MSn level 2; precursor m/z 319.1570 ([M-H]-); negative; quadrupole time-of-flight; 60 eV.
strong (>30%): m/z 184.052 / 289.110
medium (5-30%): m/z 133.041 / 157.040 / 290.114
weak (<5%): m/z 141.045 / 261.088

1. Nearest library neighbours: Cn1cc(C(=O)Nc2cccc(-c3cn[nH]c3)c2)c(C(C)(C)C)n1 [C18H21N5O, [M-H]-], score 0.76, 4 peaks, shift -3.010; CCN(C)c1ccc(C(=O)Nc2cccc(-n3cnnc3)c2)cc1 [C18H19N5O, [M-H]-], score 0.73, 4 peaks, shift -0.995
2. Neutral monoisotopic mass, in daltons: 320.1637
3. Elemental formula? C19H20N4O
4. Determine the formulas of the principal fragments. 289.110 C17H13N4O-; 184.052 C10H6N3O-; 141.045 C9H5N2-
5. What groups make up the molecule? amide, aniline nitrogen, benzene ring, imidazole
6. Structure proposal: CCN(C)c1ccc(C(=O)Nc2cccc(-n3ccnc3)c2)cc1
